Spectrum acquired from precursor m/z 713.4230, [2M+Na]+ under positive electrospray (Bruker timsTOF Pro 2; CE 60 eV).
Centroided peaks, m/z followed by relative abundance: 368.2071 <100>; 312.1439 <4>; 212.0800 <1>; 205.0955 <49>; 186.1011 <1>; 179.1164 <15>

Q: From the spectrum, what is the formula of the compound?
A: C18H27N5O2
Q: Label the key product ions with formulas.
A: 312.1439 C14H19N5NaO2+; 205.0955 C9H14N2NaO2+; 179.1164 C8H16N2NaO+
Q: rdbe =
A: 8
Q: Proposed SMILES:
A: C1CCCN(CCNC(=O)Nc2cc(C#N)cn2C(C)(C)C)C(=O)C1
